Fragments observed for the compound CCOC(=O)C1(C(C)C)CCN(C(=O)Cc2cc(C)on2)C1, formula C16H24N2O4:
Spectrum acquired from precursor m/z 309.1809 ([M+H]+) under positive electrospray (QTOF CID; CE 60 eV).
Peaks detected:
LARGE [> 30 %]: m/z 83.087 [C6H11+], 96.046 [C5H6NO+], 112.113 [C7H14N+]
MEDIUM [5–30 %]: m/z 70.066 [C4H8N+], 82.067 [C5H8N+], 95.087 [C7H11+], 96.082 [C6H10N+], 124.040 [C6H6NO2+]
SMALL [≤ 5 %]: m/z 68.051 [C4H6N+], 69.059 [C4H7N+], 97.090 [C6H11N+], 109.089 [C7H11N+], 114.056, 149.072 [C8H9N2O+]
